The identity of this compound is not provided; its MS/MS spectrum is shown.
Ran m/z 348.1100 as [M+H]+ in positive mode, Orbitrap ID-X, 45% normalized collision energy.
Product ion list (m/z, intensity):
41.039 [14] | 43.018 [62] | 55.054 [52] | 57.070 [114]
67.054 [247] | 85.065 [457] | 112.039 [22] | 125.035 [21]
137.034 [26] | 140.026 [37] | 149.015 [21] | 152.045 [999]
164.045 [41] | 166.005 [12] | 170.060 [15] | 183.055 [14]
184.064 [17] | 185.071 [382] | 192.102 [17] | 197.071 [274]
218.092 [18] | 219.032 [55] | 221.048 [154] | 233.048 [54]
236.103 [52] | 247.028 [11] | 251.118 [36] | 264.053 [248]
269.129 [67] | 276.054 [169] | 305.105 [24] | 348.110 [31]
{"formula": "C17H18ClN3O3", "smiles": "O=C1NC2=C(C(=O)N(CC3CCCO3)C2)C(c2ccccc2Cl)N1"}
